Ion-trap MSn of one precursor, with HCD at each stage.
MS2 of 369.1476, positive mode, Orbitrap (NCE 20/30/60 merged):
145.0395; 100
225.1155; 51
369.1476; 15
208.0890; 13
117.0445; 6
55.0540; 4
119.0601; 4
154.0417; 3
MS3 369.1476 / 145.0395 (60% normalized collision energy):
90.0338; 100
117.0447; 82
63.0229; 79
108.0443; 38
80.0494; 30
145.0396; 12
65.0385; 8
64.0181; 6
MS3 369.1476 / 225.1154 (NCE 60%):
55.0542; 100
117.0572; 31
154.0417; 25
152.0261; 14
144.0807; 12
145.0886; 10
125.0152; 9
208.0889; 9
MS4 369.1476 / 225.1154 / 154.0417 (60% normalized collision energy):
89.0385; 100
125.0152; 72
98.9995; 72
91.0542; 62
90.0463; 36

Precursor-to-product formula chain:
C20H22ClN4O+, minus C12H17ClN2 gives C8H5N2O+
C20H22ClN4O+, minus C8H4N2O gives C12H18ClN2+, minus C4H9N gives C8H9ClN+
adduct	[M+H]+
formula	C20H21ClN4O
smiles	Cc1ccc(Cl)cc1N1CCC(CNC(=O)c2c[nH]c3ncccc23)C1
